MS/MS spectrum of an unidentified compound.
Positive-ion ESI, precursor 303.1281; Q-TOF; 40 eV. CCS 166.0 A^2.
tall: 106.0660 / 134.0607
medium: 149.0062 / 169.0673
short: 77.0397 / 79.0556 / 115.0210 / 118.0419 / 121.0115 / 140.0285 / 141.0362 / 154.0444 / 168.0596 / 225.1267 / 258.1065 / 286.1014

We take [M+H]+, so the intact neutral weighs 303.1281 - 1.0073 = 302.1208 Da.
Elemental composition C15H18N4OS (+2.3 ppm, RDBE 9), picked from 40 formulas within 10 ppm.
Main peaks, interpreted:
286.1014 C15H16N3OS+, loss of ammonia (H3N)
258.1065 C14H16N3S+, loss of formamide (or NH3 + CO) (CH3NO)
154.0444 C6H8N3S+, loss of C9H11NO
149.0062 C8H5OS+, loss of C7H14N4
134.0607 C8H8NO+, loss of C7H11N3S
106.0660 C7H8N+, loss of C8H11N3OS
Pretty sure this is 4-({5H,6H,7H,8H,9H-[1,2,4]triazolo[4,3-a]azepin-3-ylsulfanyl}methyl)benzamide, C15H18N4OS, SMILES NC(=O)c1ccc(CSc2nnc3n2CCCCC3)cc1.
